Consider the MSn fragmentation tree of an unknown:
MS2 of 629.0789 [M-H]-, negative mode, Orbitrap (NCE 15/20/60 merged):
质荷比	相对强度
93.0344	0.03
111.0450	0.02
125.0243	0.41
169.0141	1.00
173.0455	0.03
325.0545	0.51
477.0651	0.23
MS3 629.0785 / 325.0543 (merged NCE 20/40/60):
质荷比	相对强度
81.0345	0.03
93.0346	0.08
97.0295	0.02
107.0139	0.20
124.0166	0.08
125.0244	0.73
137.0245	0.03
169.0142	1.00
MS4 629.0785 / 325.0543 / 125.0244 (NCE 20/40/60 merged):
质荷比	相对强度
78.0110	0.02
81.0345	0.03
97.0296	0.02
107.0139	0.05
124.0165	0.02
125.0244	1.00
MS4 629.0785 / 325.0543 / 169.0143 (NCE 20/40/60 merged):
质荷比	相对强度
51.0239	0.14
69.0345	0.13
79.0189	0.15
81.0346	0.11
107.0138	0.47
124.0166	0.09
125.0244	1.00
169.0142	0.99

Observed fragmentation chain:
C28H21O17-, minus C14H8O8 gives C14H13O9-, minus C8H8O6 gives C6H5O3-
C28H21O17-, minus C14H8O8 gives C14H13O9-, minus C7H8O4 gives C7H5O5-
Question: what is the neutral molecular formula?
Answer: C28H22O17
Question: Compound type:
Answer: Phenylpropanoids and polyketides / Depsides and depsidones
Question: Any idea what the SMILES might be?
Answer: O=C(O)C1=CC(O)C(O)C(OC(=O)c2cc(O)c(O)c(OC(=O)c3cc(O)c(O)c(OC(=O)c4cc(O)c(O)c(O)c4)c3)c2)C1
